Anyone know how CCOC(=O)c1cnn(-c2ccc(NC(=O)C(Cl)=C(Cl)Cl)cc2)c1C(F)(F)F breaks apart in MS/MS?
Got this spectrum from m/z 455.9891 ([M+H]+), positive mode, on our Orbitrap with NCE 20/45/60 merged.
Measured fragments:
156.9010[1.00], 455.9906[0.15], 82.9447[0.12], 347.9930[0.04], 189.0461[0.03]
65.0384[0.03], 229.0587[0.03], 70.0285[0.03], 111.0440[0.03], 209.0527[0.02]
211.9670[0.02], 183.9720[0.02]
